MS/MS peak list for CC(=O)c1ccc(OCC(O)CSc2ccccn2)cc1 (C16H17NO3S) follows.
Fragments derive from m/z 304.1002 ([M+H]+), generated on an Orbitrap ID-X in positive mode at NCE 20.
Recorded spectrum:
304.1005/100
168.0479/68
286.0900/40
150.0372/39
175.0755/19
112.0215/16
43.0179/13
244.0792/9
